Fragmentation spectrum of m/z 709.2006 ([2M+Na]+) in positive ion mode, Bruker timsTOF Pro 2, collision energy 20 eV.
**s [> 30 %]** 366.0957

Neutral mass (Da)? 343.1054. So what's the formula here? C16H19F2NO3S.
